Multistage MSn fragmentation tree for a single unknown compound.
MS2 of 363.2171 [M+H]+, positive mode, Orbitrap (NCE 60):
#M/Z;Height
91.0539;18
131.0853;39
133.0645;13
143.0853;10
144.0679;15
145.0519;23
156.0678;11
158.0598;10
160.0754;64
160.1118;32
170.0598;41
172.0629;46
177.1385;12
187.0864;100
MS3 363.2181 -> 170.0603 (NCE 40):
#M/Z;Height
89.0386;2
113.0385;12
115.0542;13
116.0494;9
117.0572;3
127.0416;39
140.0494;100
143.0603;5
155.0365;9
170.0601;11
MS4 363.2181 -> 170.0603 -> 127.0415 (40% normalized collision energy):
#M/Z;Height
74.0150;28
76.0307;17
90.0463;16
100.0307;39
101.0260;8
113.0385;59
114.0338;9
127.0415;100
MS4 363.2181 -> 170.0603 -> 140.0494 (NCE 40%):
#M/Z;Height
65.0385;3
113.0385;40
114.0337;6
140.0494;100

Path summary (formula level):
C22H27N4O+ -(C11H19N3)-> C11H8NO+ -(C2H3O)-> C9H5N+
C22H27N4O+ -(C11H19N3)-> C11H8NO+ -(CH2O)-> C10H6N+
Formula: C22H26N4O
Smiles: COc1ccc(-c2[nH]ncc2CN2CC(CN)C(c3ccccc3)C2)cc1
